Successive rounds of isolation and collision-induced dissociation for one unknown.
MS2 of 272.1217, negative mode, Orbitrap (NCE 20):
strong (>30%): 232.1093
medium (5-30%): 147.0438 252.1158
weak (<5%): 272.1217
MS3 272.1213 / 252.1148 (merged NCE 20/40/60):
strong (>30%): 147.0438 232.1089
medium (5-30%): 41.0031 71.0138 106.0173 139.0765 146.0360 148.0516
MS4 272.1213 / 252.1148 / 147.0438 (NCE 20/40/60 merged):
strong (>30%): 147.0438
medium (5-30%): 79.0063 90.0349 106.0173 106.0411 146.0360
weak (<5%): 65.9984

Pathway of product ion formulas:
C12H16F2N3O2-, minus FH gives C12H15FN3O2-, minus C5H10FO gives C7H5N3O-
ADDUCT: [M-H]-
FORMULA: C12H17F2N3O2
SMILES: Cc1[nH]nc(C(F)F)c1NC(=O)CC1CCOCC1
NAME: N-[3-(difluoromethyl)-5-methyl-1H-pyrazol-4-yl]-2-(oxan-4-yl)acetamide
